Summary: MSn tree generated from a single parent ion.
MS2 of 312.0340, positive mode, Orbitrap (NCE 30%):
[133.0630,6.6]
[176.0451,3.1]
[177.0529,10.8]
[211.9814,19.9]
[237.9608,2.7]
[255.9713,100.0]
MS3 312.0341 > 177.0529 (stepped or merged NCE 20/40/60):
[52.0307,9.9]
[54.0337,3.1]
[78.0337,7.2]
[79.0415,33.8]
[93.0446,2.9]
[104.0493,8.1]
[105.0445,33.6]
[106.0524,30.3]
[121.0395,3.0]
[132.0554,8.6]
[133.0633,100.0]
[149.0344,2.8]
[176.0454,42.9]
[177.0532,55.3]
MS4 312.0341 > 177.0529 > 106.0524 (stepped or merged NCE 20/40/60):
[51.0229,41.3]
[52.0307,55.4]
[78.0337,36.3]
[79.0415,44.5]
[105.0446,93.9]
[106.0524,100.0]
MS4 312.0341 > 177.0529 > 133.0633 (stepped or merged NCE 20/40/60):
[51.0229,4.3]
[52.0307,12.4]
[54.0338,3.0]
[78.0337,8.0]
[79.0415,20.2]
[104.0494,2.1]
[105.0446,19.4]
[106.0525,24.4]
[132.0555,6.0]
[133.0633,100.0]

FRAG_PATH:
C12H15BrN3O2+ -(C4H8Br)-> C8H7N3O2+ -(CO2)-> C7H7N3+
{"adduct": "[M+H]+", "formula": "C12H14BrN3O2", "smiles": "CC(C)(C)OC(=O)Nc1cc2cn[nH]c2cc1Br"}
